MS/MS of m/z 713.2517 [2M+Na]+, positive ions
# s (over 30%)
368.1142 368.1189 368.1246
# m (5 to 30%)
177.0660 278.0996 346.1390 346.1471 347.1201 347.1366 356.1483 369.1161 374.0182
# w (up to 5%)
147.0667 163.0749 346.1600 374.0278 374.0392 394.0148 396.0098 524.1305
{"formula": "C15H18F3N3O3", "groups": "amide; aniline nitrogen; benzene ring; trifluoromethyl", "name": "2-[(3-methyl-2-oxo-2,3-dihydro-1,3-benzoxazol-5-yl)amino]-N-(propan-2-yl)-N-(2,2,2-trifluoroethyl)acetamide", "smiles": "CC(C)N(CC(F)(F)F)C(=O)CNc1ccc2oc(=O)n(C)c2c1", "instrument": "Bruker timsTOF Pro 2", "collision_energy": "40 eV", "ccs": "251.9"}
